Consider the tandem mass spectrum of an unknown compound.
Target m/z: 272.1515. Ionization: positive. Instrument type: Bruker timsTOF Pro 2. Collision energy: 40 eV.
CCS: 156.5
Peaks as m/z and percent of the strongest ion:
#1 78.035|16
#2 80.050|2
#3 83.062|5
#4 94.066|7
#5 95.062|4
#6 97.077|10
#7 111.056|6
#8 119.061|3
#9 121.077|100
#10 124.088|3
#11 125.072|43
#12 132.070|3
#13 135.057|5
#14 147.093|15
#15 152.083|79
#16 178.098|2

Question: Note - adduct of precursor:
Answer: [M+H]+
Question: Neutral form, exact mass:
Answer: 271.1433
Question: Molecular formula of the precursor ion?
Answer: C14H18N5O+
Question: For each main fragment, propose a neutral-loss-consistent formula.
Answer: 152.083 C7H10N3O+, 121.077 C7H9N2+, 78.035 C5H4N+
Question: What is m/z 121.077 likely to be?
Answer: C7H9N2+
Question: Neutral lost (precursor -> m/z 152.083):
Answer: C7H8N2
Question: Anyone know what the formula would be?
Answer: C14H17N5O
Question: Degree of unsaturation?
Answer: 9
Question: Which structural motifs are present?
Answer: pyridine, piperazine
Question: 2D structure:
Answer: Cn1ccnc(N2CCN(c3ccccn3)CC2)c1=O
